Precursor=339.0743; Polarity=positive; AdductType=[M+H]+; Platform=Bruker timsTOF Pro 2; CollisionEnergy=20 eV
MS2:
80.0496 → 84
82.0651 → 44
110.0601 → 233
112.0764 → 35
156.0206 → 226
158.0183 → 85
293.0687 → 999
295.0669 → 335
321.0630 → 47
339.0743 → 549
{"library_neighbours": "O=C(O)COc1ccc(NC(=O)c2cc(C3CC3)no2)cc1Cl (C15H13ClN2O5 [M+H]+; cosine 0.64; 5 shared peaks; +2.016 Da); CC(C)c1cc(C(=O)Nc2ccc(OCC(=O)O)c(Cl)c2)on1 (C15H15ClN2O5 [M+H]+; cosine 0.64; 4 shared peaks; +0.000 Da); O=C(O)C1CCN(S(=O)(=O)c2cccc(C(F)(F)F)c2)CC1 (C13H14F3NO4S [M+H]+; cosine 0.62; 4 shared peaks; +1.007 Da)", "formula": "C15H15ClN2O5", "fragments": "293.0687 C14H14ClN2O3+; 156.0206 C7H7ClNO+; 110.0601 C6H8NO+", "name": "2-[2-chloro-4-(4-cyanooxane-4-amido)phenoxy]acetic acid", "smiles": "C1COCCC1(C#N)C(=O)Nc1ccc(OCC(=O)O)c(Cl)c1"}
